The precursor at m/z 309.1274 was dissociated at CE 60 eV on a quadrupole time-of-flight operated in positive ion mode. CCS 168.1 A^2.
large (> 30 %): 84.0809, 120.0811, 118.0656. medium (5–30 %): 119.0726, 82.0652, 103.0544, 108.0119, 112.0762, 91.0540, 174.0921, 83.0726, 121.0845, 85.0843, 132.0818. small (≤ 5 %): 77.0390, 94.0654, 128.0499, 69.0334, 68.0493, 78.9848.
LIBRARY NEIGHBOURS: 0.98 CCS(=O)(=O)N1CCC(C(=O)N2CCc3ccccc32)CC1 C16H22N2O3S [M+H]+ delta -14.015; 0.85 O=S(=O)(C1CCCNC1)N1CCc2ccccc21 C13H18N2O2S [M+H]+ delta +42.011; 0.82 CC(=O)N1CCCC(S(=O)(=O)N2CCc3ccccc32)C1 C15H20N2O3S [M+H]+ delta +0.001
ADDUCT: [M+H]+
FORMULA: C15H20N2O3S
PRECURSOR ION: C15H21N2O3S+
SMILES: CS(=O)(=O)N1CCC(C(=O)N2CCc3ccccc32)CC1
NAME: 1-(1-methanesulfonylpiperidine-4-carbonyl)-2,3-dihydro-1H-indole
